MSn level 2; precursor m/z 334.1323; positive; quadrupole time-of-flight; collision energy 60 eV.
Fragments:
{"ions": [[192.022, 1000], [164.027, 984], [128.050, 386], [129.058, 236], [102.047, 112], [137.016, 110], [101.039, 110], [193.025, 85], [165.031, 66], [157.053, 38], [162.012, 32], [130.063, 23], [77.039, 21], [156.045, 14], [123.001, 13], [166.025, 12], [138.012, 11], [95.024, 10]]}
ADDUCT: [M+H]+
PRECURSOR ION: C17H21ClN3O2+
FORMULA: C17H20ClN3O2
RDBE: 9
SMILES: Cc1[nH]c2ccc(Cl)cc2c1C(=O)NC1CCC(=O)NC1(C)C
